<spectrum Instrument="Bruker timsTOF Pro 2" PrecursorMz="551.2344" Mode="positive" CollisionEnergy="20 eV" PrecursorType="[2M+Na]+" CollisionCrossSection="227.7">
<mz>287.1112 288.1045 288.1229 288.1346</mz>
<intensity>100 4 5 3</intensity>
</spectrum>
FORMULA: C12H16N4O3
FRAGMENTS: 287.1112 C12H16N4NaO3+
